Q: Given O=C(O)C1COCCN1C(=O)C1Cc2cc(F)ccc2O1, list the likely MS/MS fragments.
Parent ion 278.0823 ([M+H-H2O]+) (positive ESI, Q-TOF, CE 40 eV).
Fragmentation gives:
"Ion m/z","abundance"
"138.047","54"
"137.040","999"
"109.046","868"
"86.060","295"
